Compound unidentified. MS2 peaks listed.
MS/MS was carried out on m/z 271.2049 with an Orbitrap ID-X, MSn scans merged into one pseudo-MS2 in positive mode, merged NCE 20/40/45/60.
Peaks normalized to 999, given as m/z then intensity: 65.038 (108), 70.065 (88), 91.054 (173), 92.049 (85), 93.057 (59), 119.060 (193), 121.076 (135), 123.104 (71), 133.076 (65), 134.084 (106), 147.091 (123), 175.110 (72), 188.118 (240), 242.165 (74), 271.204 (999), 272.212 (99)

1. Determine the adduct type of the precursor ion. [M]+
2. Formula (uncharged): C17H25N3
3. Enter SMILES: C12CCC(C1)CC2N1CCN(c2ccc(N)cc2)CC1
